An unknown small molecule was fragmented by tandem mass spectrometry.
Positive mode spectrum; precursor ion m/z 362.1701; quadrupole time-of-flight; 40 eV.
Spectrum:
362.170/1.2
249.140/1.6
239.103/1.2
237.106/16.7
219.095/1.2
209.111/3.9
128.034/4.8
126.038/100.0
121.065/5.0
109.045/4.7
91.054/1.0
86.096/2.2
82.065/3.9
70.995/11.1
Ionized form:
[M+H]+
Give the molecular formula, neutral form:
C19H24FN3OS
What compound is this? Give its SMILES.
CCc1nc(CN2CCC(C(=O)NCc3ccc(F)cc3)CC2)cs1
